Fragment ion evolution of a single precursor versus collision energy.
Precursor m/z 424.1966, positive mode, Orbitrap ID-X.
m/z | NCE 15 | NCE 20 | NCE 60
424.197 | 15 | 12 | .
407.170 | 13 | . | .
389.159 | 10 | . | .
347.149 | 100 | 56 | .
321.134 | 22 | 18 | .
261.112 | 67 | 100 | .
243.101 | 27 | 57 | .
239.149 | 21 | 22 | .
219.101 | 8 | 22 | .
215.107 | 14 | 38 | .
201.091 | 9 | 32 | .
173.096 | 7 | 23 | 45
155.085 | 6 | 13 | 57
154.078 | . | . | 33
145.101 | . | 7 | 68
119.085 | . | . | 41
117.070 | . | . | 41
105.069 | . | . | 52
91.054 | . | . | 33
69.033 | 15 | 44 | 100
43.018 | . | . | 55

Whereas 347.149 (C19H23O6+) is the most intense fragment under gentle conditions, 69.033 (C4H5O+) prevails under harsh ones.
ADDUCT	[M+NH4]+
FRAGMENTS	407.170 C21H27O8+, 389.159 C21H25O7+, 347.149 C19H23O6+, 321.134 C17H21O6+, 261.112 C15H17O4+, 243.101 C15H15O3+, 219.101 C13H15O3+, 215.107 C14H15O2+
FORMULA	C21H26O8
CLASS	Prenol lipids / Terpene lactones
NP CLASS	Terpenoids; Sesquiterpenoids
SMILES	C1(C)C=CC(=O)C(C)(O)C(OC(C)=O)C(OC(=O)C(=C)C)C2C(=C)C(=O)OC2C1
